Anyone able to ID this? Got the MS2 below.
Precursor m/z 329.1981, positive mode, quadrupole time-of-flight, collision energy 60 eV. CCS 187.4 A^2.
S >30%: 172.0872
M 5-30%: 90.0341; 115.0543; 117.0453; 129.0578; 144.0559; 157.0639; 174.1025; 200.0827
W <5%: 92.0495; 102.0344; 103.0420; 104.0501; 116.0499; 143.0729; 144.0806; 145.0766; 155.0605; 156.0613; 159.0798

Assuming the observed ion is [M+H]+, M is 329.1981 - 1.0073 = 328.1908 Da.
Candidate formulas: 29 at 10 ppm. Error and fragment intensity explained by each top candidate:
C16H29N2O3P -2.3 ppm, 69%
C9H26FN8O2P +2.4 ppm, 59%
C18H24N4O2 +2.7 ppm, 99%
C13H22F2N8 -8.3 ppm, 44%
C15H25F5N2 -9.0 ppm, 53%
Formula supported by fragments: C18H24N4O2, +2.7 ppm, RDBE 9.
Peak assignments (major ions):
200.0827 C11H10N3O+, loss of C7H15NO
172.0872 C10H10N3+, loss of C8H15NO2
157.0639 C11H9O+, loss of C7H16N4O
144.0559 C8H6N3+, loss of C10H19NO2
90.0341 C6H4N+, loss of C12H21N3O2
Possible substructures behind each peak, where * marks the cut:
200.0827 *C(=O)c1ccc(-c2n[nH]c(CC)n2)cc1
172.0872 *c1ccc(-c2n[nH]c(CC)n2)cc1
144.0559 *c1ccc(-c2n[nH]c(*)n2)cc1
Answer: C18H24N4O2, CCc1nc(-c2ccc(C(=O)NCC3(C)CCCCO3)cc2)n[nH]1
